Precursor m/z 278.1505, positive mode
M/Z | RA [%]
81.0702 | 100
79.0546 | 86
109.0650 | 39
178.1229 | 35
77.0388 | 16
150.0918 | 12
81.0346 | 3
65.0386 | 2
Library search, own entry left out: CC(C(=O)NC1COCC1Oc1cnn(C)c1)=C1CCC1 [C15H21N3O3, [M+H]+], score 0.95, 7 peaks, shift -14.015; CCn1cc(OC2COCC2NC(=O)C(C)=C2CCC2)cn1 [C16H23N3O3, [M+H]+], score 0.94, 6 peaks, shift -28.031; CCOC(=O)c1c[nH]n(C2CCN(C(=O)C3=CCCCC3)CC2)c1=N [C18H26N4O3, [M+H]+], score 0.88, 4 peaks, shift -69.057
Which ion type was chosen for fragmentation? [M+H]+
Possible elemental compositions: C14H19N3O3 (+2.1 ppm), C12H21F2N3S (+2.9 ppm), C12H24NO4P (-3.9 ppm), C8H20N7O2P (+5.8 ppm), C14H19F4N (-7.7 ppm); 11 CHNOPSFCl formulas within 10 ppm
Which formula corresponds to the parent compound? C14H19N3O3
Structural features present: amide; pyrazole
Structure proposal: CC(C(=O)NC1COCC1Oc1cn[nH]c1)=C1CCC1
Instrument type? Bruker timsTOF Pro 2
Which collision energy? 40 eV
Collision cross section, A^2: 161.8
